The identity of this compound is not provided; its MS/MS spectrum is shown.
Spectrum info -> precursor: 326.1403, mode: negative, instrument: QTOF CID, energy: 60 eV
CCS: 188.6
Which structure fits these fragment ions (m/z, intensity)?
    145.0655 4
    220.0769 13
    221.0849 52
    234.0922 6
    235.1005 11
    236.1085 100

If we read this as [M-H]-, the neutral should be 326.1403 + 1.0073 = 327.1476 Da.
Of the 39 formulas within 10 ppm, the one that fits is C19H21NO4 (+1.6 ppm, RDBE 10).
Peak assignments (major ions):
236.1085 C16H14NO-, loss of C3H6O3
234.0922 C16H12NO-, loss of C3H8O3
221.0849 C15H11NO-, loss of C4H9O3
220.0769 C15H10NO-, loss of C4H10O3
Note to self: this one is COc1cc(C)c(-c2cncc(C3OCCC3C(=O)O)c2)cc1C, C19H21NO4.
